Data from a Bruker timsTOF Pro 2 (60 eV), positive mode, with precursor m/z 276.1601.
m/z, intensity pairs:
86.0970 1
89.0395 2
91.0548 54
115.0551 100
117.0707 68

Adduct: [M+H]+
Formula: C16H21NO3
Smiles: CC(C)CC(NC(=O)C1Cc2ccccc2C1)C(=O)O
